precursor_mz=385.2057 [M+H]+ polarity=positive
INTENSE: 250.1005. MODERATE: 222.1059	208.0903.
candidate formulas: C21H28N4OS (+0.1 ppm), C16H28F4N4S (+3.5 ppm), C12H28N6O8 (+4.1 ppm), C12H29ClN8O4 (-4.2 ppm); 34 CHNOPSFCl formulas within 5 ppm
formula: C21H28N4OS
fragments: 250.1005 C12H16N3OS+, 222.1059 C11H16N3S+, 208.0903 C10H14N3S+
smiles: CCc1cccc(C)c1NC(=O)CSc1nccnc1N1CCCC(C)C1
instrument: Orbitrap ID-X
collision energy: NCE 30
